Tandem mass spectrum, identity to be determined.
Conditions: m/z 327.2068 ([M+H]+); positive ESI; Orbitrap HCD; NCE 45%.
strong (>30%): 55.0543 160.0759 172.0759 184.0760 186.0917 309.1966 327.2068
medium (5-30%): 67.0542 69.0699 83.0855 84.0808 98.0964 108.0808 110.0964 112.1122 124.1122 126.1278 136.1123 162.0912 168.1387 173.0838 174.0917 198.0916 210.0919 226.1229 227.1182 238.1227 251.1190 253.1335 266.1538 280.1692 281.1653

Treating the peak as [M+H]+ leaves a neutral of 327.2068 - 1.0073 = 326.1995 Da.
Exam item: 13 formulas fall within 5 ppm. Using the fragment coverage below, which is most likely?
C11H28FN6O2P 0.0 ppm, 82%
C20H26N2O2 +0.3 ppm, 99%
C10H24F2N8O2 +1.5 ppm, 86%
C20H26N2O2 was retained as the molecular formula: +0.3 ppm, RDBE 9, best fragment agreement.
Annotated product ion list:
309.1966 C20H25N2O+, loss of water (H2O)
253.1335 C16H17N2O+, loss of C4H10O
227.1182 C14H15N2O+, loss of C6H12O
198.0916 C13H12NO+, loss of C7H15NO
186.0917 C12H12NO+, loss of C8H15NO
184.0760 C12H10NO+, loss of C8H17NO
172.0759 C11H10NO+, loss of C9H17NO
160.0759 C10H10NO+, loss of C10H17NO
55.0543 C4H7+, loss of C16H20N2O2
Substructure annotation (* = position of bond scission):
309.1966 *C(c1ccnc2ccc(OC)cc12)C1CC2CCN1CC2CC
172.0759 *C(*)c1ccnc2ccc(OC)cc12
160.0759 *c1ccnc2ccc(OC)cc12
55.0543 *CC(*)CC
Solution: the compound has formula C20H26N2O2 and SMILES c1cc(OC)cc2c(C(O)C3CC4CCN3CC4CC)ccnc12.
From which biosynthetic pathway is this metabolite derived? Alkaloids; Tryptophan alkaloids
